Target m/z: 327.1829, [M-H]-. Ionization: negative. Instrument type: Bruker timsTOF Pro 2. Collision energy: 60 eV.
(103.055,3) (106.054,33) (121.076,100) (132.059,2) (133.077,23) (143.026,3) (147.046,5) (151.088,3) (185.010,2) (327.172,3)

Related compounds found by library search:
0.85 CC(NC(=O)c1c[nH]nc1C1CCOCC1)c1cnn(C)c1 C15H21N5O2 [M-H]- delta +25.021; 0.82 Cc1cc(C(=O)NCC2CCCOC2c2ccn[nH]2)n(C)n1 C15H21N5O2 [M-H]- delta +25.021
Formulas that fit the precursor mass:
C18H24N4O2 (+0.8 ppm), C12H30Cl2N6 (-2.2 ppm), C13H25ClN8 (+3.4 ppm), C11H29FN6S2 (+6.9 ppm), C10H29ClN8S (-6.9 ppm); 30 CHNOPSFCl formulas within 10 ppm
Suggest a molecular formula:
C18H24N4O2
Loss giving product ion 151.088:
C10H12N2O
Functional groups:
amide; pyridine; pyrazole
Candidate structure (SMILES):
CCc1cnccc1C(C)NC(=O)c1c[nH]nc1C1CCOCC1
